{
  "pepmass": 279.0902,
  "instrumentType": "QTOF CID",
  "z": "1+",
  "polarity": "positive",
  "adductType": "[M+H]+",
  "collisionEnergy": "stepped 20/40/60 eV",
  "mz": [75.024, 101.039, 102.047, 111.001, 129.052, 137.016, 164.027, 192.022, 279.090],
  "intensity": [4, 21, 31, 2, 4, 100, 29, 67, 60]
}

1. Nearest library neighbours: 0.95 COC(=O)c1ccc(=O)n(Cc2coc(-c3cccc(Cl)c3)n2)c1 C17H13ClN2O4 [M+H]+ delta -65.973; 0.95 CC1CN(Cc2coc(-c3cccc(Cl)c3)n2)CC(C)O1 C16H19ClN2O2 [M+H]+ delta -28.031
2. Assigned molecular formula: C14H15ClN2O2
3. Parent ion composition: C14H16ClN2O2+
4. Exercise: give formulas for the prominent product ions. 192.022 C10H7ClNO+, 164.027 C9H7ClN+, 75.024 C6H3+
5. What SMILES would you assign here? C1COCCN1Cc1coc(-c2cccc(Cl)c2)n1
